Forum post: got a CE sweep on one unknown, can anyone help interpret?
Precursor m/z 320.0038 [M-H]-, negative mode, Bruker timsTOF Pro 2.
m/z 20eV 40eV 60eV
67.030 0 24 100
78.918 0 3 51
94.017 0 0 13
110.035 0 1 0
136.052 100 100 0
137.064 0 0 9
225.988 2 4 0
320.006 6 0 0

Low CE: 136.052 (C6H6N3O-) most intense. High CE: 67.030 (C3H3N2-) most intense.
FRAGMENTS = 136.052 C6H6N3O-, 94.017 C4H2N2O-, 78.918 Br-, 67.030 C3H3N2-
FORMULA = C13H12BrN3O2
SMILES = C(=O)(c1cnc[nH]1)N1CCOc2ccc(Br)cc2C1
